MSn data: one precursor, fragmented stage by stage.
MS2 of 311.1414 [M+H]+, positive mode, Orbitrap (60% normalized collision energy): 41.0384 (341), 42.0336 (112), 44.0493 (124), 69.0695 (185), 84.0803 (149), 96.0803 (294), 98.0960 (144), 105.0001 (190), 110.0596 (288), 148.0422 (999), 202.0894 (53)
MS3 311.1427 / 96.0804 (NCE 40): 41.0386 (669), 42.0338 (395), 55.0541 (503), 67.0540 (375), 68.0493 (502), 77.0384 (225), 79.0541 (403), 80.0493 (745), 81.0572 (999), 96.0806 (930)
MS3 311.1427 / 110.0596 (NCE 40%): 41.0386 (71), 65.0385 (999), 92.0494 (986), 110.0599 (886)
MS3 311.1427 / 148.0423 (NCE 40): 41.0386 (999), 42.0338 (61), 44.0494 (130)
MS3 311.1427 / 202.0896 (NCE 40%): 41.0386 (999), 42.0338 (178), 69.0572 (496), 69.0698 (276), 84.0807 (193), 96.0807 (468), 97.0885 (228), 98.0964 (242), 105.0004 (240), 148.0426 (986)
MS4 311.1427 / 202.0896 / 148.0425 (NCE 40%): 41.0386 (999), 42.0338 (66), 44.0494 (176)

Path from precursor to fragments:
C15H23N2O3S+, minus C9H13NO3S gives C6H10N+
C15H23N2O3S+, minus C9H15NO2S gives C6H8NO+
C15H23N2O3S+, minus C10H13NO gives C5H10NO2S+
C15H23N2O3S+, minus C6H7NO gives C9H16NO2S+, minus C4H6 gives C5H10NO2S+
Which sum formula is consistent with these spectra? C15H22N2O3S
Structural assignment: Cc1cccc(OCC2CCCN(S(=O)(=O)C3CC3)C2)n1
